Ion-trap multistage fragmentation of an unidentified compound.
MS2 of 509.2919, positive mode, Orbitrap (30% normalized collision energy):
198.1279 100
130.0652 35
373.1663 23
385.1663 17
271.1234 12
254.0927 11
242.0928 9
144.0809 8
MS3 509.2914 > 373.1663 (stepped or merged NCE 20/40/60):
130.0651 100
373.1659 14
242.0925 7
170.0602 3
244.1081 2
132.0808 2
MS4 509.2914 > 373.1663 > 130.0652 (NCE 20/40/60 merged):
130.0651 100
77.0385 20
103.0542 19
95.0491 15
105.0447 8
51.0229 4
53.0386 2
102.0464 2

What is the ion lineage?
C32H37N4O2+ -(C10H16)-> C22H21N4O2+ -(C13H13N3O2)-> C9H8N+
adduct	[M+H]+
formula	C32H36N4O2
smiles	c1cccc2c1NC1N3C(=O)C4CC5(C(C)(C)C=C)c6ccccc6NC5N4C(=O)C3CC21C(C)(C)C=C
name	Amauromine
